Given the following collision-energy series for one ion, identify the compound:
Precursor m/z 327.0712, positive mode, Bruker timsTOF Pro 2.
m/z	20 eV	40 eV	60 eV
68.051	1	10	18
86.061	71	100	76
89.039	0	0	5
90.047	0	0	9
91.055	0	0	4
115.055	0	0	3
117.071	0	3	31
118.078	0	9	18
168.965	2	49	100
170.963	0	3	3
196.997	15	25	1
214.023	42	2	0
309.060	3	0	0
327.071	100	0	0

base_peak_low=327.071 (C14H20BrN2O2+); base_peak_high=168.965 (C7H6Br+)
adduct: [M+H]+
fragments: 214.023 C9H13BrN+; 196.997 C9H10Br+; 168.965 C7H6Br+; 118.078 C9H10+; 117.071 C9H9+; 86.061 C4H8NO+; 68.051 C4H6N+
formula: C14H19BrN2O2
smiles: CC(Cc1ccc(Br)cc1)NC(=O)C1CC(O)CN1
